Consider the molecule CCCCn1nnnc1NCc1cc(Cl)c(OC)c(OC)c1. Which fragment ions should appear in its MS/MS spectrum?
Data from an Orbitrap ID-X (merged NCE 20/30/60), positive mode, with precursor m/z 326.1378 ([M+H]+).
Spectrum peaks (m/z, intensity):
79.054 [87]  95.049 [128]  105.044 [50]  107.049 [42]  138.031 [51]  141.010 [64]  185.036 [1000]  326.138 [45]
